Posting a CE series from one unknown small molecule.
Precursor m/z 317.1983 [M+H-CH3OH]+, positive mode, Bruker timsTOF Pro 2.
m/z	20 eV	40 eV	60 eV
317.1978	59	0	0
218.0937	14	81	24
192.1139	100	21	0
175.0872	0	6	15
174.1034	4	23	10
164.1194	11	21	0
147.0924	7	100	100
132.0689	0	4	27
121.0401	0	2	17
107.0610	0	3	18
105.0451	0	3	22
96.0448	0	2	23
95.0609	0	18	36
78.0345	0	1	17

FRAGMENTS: 218.0937 C11H12N3O2+, 192.1139 C10H14N3O+, 175.0872 C10H11N2O+, 174.1034 C10H12N3+, 164.1194 C9H14N3+, 121.0401 C6H5N2O+, 96.0448 C5H6NO+, 78.0345 C5H4N+
FORMULA: C18H28N4O3
SMILES: CC(C(=O)NCC1CC(c2nn(C)c(=O)n2C)CC1O)=C1CCCC1
